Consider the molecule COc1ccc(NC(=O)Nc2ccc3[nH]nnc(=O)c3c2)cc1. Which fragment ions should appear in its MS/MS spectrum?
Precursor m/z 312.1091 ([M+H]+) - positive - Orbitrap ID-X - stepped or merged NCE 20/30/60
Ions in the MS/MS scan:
MEDIUM (5-30%):
105.0445 106.0285 106.0523 108.0442 109.0521 120.0807 124.0756 133.0396 134.0474 135.0553 189.0409
LARGE (30-100%):
80.0492 107.0603 161.0346 163.0615 312.1096
